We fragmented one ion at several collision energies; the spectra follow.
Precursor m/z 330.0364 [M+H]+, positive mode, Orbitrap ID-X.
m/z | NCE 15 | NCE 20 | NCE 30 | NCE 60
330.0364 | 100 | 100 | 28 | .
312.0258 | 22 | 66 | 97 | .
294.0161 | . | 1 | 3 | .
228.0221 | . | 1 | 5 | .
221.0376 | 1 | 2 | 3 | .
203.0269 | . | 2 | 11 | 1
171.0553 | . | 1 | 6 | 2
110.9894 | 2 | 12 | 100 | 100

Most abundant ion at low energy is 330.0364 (C15H12N3O2S2+); at high energy it is 110.9894 (C5H3OS+).
Fragments	312.0258 C15H10N3OS2+, 203.0269 C10H7N2OS+, 110.9894 C5H3OS+
Formula	C15H11N3O2S2
Smiles	O=C(Nc1cccc(NC(=O)c2cccs2)n1)c1cccs1
